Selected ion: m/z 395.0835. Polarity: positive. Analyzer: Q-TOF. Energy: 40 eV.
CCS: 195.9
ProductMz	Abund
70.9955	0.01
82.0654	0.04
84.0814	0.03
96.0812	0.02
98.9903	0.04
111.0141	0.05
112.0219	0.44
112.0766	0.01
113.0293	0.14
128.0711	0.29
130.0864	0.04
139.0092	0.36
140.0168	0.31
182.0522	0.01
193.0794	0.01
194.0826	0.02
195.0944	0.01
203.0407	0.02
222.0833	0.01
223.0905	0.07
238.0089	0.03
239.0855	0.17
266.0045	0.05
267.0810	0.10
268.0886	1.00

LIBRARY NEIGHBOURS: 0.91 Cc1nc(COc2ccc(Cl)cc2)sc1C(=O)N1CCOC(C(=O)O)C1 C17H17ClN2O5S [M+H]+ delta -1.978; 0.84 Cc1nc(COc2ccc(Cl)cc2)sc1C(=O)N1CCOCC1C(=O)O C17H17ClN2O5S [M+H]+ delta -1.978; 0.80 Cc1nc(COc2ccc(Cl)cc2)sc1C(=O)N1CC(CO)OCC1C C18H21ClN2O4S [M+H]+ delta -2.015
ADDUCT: [M+H]+
CANDIDATE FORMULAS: C19H14F4N2OS (-0.2 ppm), C18H19ClN2O4S (+2.1 ppm), C10H23ClN4O6S2 (+3.7 ppm); 210 CHNOPSFCl formulas within 10 ppm
FORMULA: C18H19ClN2O4S
PRECURSOR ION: C18H20ClN2O4S+
FRAGMENTS: 239.0855 C11H15N2O2S+, 140.0168 C6H6NOS+, 128.0711 C6H10NO2+, 113.0293 C5H7NS+, 112.0219 C5H6NS+
GROUPS: carboxylic acid, amide, benzene ring, pyrrolidine, thiazole, aryl chloride
SMILES: Cc1nc(COc2ccc(Cl)cc2)sc1C(=O)N1CCC(C)(C(=O)O)C1
